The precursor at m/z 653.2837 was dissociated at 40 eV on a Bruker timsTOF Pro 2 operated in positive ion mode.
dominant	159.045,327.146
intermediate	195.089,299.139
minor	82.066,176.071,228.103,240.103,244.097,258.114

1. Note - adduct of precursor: [2M+H]+
2. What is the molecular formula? C17H18N4O3
3. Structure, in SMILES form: Cc1c(C(=O)N2CCC(O)(Cn3ccnn3)C2)oc2ccccc12
